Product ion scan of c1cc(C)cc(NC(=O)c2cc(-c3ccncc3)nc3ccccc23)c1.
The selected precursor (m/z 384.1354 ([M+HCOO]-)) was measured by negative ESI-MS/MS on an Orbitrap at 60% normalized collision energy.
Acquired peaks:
205.0772;100 C14H9N2-,
204.0695;23 C14H8N2-,
223.0879;14,
249.0673;2
